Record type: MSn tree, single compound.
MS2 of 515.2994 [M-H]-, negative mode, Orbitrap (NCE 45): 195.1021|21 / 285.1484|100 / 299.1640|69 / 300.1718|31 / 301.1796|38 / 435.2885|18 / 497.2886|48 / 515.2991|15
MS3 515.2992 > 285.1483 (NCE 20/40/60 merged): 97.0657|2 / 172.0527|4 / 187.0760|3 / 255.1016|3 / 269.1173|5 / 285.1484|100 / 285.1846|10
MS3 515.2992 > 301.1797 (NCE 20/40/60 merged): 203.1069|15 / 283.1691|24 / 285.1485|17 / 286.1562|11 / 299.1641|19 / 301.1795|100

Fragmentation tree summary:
C30H43O7- -(C12H22O4)-> C18H21O3-
C30H43O7- -(C11H18O4)-> C19H25O3-
Question: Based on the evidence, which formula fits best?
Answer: C30H44O7
Question: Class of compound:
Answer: Prenol lipids / Triterpenoids
Question: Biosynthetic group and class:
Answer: Terpenoids > Triterpenoids
Question: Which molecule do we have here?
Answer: Ganoderic acid A
Question: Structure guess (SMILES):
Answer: CC(CC(=O)CC(C)C1CC(O)C2(C)C3=C(C(=O)CC12C)C1(C)CCC(=O)C(C)(C)C1CC3O)C(=O)O
Question: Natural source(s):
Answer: Ganoderma lucidum, Ganoderma sinense
